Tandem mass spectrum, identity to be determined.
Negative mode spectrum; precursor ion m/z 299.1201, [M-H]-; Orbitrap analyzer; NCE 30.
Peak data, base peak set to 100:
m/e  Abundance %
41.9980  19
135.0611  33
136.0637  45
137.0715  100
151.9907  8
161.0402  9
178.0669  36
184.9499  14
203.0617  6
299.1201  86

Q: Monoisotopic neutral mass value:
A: 300.1274
Q: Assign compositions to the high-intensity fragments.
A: 178.0669 C10H9FNO-; 137.0715 C7H9N2O-; 136.0637 C7H8N2O-
Q: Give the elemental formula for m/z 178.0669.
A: C10H9FNO-
Q: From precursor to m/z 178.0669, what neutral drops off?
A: C7H7NO
Q: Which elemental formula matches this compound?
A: C17H17FN2O2
Q: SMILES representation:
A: O=C(Nc1noc2c1CCCC2)C1CC1c1ccc(F)cc1
Q: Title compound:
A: 2-(4-fluorophenyl)-N-(4,5,6,7-tetrahydro-1,2-benzoxazol-3-yl)cyclopropane-1-carboxamide
